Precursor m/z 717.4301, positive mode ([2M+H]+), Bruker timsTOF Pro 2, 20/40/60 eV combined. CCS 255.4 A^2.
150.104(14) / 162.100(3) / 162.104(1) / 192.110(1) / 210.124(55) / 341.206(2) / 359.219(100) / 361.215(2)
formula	C18H26N6O2
smiles	Cc1noc(CC2(O)CCCN(Cc3nnc(C4CC4)n3C3CC3)C2)n1
